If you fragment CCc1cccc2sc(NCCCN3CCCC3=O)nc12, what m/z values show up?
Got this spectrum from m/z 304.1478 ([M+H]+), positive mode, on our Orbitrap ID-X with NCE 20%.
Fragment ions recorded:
s [> 30 %] | 126.091 [C7H12NO+]; 304.147 [C16H22N3OS+]
m [5–30 %] | 286.137 [C16H20N3S+]
w [≤ 5 %] | 98.059 [C5H8NO+]; 98.096 [C6H12N+]
